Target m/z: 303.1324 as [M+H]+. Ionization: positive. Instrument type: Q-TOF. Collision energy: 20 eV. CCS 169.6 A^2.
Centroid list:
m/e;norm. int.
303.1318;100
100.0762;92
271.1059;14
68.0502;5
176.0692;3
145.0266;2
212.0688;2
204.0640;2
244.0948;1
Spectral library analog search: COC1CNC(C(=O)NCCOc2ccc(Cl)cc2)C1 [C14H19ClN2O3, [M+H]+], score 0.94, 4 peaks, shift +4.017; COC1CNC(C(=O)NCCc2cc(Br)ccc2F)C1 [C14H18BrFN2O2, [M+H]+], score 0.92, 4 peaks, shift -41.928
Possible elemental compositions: C16H21ClF2O (+0.7 ppm), C8H22N4O6S (-2.9 ppm), C14H17F3N2O2 (+3.0 ppm); 38 CHNOPSFCl formulas within 10 ppm
Which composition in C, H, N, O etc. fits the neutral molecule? C14H17F3N2O2
What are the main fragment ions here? 271.1059 C13H14F3N2O+, 100.0762 C5H10NO+, 68.0502 C4H6N+
Neutral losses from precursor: CH4O (methanol) to 271.1059
Annotation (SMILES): COC1CNC(C(=O)N(C)Cc2cc(F)c(F)c(F)c2)C1
What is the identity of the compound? (2R,4S)-4-methoxy-N-methyl-N-[(3,4,5-trifluorophenyl)methyl]pyrrolidine-2-carboxamide
